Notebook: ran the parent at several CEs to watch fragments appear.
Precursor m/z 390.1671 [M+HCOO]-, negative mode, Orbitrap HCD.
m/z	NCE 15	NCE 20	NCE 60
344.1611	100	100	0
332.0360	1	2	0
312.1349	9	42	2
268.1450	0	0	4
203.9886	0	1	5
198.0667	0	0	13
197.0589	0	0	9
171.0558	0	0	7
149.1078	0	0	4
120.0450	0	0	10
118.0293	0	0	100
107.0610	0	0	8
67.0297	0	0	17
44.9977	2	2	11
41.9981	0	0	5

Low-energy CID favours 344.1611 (C18H22N3O4-), whereas high-energy CID favours 118.0293 (C7H4NO-).
Peak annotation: 344.1611 C18H22N3O4-; 312.1349 C17H18N3O3-; 198.0667 C11H8N3O-; 120.0450 C7H6NO-; 118.0293 C7H4NO-; 67.0297 C3H3N2-; 44.9977 CHO2-. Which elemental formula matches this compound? C18H23N3O4. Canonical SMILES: CCC(CC)n1nccc1C(=O)NC(C(=O)OC)c1cccc(O)c1.
